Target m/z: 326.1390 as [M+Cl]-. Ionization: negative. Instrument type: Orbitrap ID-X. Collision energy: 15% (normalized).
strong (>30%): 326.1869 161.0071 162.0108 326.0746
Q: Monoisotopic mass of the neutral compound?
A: 291.1695
Q: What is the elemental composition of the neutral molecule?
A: C14H21N5O2
Q: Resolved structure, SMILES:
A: N(C(=O)NCc1c(C)nn(C)c1C)c1c(C)noc1CC
